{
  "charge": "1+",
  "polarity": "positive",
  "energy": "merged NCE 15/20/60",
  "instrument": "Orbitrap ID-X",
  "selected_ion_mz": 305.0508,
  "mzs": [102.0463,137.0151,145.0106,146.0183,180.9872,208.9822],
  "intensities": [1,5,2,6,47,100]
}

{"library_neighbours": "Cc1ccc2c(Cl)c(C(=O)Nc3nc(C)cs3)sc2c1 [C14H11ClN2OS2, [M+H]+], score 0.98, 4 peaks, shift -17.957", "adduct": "[M+H]+", "formula": "C15H13ClN2OS", "smiles": "Cc1ccc2c(Cl)c(C(=O)n3nc(C)cc3C)sc2c1"}
